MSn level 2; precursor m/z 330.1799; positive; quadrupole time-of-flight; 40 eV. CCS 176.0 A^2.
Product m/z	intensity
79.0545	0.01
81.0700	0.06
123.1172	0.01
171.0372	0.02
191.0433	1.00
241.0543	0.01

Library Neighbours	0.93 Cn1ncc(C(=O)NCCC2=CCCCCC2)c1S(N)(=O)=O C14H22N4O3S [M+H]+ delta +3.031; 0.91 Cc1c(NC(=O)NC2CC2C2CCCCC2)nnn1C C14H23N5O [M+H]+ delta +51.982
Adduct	[M+H]+
Formula	C16H22F3N3O
Smiles	c1(C)nn(CC(F)(F)F)cc1C(=O)N1CC2(CCC2)C1C(C)C
